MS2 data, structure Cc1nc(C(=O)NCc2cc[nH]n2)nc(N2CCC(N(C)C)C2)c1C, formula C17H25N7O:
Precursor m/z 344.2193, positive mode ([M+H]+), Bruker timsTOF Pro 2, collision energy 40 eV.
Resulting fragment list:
# STRONG
299.162 / 219.125 / 174.103 / 191.093 / 204.137 / 81.045 / 201.114 / 273.146 / 271.131 / 179.093 / 176.117 / 259.131
